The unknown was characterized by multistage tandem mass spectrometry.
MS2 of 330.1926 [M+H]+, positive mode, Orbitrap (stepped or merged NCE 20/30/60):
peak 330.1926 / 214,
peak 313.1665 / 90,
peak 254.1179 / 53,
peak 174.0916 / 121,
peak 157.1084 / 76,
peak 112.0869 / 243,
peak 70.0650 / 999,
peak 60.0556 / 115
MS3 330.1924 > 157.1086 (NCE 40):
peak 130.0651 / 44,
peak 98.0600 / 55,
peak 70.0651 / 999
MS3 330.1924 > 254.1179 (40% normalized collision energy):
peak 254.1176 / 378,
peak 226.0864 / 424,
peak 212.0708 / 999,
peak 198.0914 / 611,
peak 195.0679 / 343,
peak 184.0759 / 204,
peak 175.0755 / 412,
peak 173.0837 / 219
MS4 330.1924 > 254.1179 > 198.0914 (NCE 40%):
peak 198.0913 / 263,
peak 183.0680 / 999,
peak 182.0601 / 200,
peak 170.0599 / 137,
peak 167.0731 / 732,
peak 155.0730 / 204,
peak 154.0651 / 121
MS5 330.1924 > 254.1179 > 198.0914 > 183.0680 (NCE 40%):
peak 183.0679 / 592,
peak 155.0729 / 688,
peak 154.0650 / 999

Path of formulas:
C17H24N5O2+ -(C11H11NO)-> C6H13N4O+
C17H24N5O2+ -(CH8N4)-> C16H16NO2+ -(C3H4O)-> C13H12NO+ -(CH3)-> C12H9NO+
Question: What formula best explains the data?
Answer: C17H23N5O2
Question: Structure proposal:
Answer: COc1cc(NC(=O)C(N)CCCN=C(N)N)cc2ccccc12
Question: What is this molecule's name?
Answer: H-Arg-4MbetaNA
